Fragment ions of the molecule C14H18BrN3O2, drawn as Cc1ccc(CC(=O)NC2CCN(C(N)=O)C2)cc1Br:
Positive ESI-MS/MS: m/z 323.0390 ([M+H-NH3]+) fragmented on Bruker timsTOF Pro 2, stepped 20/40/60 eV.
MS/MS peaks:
- low abundance [below 5%]: 70.064 [C4H8N+] 78.046 102.046 [C8H6+] 114.055
- less abundant [5-30%]: 77.038 [C6H5+] 85.040 [C3H5N2O+] 103.055 [C8H7+] 104.063 [C8H8+] 113.071 [C5H9N2O+]
- abundant [above 30% of base peak]: 182.981 [C8H8Br+] 323.039 [C14H16BrN2O2+]
Ion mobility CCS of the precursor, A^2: 161.7
